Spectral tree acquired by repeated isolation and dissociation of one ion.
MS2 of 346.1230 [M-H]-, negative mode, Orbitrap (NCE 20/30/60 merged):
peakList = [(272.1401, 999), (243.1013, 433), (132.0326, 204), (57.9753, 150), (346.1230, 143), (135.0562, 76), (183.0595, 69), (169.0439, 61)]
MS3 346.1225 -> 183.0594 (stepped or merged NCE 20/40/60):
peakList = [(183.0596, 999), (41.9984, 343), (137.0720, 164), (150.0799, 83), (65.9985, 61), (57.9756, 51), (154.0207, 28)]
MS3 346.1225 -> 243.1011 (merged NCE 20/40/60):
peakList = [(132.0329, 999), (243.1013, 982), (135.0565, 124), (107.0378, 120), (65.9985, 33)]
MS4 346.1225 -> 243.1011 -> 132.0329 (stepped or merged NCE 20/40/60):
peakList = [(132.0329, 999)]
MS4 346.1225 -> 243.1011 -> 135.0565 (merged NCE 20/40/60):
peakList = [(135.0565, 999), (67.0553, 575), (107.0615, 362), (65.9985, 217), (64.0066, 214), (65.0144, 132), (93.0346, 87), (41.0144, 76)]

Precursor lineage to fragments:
C17H20N3O3S- -(C9H9NO2)-> C8H11N2OS-
Identify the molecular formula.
C17H21N3O3S
Annotation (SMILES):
CCCc1cc(=O)nc(SCC(=O)Nc2ccc(OCC)cc2)[nH]1
